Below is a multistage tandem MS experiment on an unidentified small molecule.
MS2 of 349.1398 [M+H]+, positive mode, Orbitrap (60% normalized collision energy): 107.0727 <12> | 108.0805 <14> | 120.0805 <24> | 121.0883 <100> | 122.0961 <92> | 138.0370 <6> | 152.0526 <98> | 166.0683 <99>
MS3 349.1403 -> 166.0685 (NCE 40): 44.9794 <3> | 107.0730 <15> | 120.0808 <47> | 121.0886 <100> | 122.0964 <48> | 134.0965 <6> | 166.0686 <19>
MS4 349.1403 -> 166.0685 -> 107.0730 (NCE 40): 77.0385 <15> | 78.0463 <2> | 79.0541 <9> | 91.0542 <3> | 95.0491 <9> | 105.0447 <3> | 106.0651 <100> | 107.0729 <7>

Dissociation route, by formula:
C18H25N2OS2+ -(C9H13NOS)-> C9H12NS+ -(C2H3S)-> C7H9N+
FORMULA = C18H24N2OS2
SMILES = CN(C)c1ccc(SCOCSc2ccc(N(C)C)cc2)cc1
